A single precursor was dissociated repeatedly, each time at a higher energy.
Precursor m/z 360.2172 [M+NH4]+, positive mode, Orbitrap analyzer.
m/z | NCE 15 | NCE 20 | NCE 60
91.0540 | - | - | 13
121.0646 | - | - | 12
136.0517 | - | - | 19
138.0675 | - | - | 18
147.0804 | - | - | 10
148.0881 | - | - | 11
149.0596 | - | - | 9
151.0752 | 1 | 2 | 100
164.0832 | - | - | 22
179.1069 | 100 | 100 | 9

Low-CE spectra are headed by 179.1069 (C11H15O2+); high-CE spectra are headed by 151.0752 (C9H11O2+).
FRAGMENTS	179.1069 C11H15O2+, 164.0832 C10H12O2+, 151.0752 C9H11O2+, 148.0881 C10H12O+, 147.0804 C10H11O+, 138.0675 C8H10O2+, 136.0517 C8H8O2+, 121.0646 C8H9O+
FORMULA	C21H26O4
SMILES	C=CCc1ccc(OC(C)Cc2ccc(OC)c(OC)c2)c(OC)c1
